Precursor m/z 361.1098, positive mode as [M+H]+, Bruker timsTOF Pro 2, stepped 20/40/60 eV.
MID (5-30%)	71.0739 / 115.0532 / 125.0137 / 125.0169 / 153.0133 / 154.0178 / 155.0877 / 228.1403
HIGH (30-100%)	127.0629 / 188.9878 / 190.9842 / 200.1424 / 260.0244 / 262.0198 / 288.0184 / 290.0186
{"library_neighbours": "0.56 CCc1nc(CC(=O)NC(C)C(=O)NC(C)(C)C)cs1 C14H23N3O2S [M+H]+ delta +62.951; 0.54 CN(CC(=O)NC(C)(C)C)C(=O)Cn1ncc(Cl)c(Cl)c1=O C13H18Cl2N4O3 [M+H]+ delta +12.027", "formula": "C16H22Cl2N2O3", "rdbe": "6", "smiles": "CC(Oc1ccc(Cl)cc1Cl)C(=O)N(C)CC(=O)NC(C)(C)C"}
